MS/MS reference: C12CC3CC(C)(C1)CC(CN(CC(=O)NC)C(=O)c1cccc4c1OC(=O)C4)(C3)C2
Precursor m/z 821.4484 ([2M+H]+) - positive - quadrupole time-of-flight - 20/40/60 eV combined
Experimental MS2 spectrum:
mzs: [161.0236,163.1480,352.1909,380.1868,411.2287]
intensities: [7.2,10.5,24.2,100.0,34.2]
ion: ["C9H5O3+","C12H19+","C22H26NO3+","C23H26NO4+","C24H31N2O4+"]
CCS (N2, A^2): 282.4
